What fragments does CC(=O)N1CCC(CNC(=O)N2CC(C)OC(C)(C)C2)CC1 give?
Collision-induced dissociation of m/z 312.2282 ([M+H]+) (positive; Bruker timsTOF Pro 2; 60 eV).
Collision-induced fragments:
70.066/2  73.065/9  77.038/2  80.050/3  81.071/3  82.066/13  84.045/3  84.082/3  93.071/4  95.086/11  96.081/6  98.060/2  98.097/100  110.097/7  112.112/37  130.123/7  141.103/42
CCS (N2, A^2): 177.9
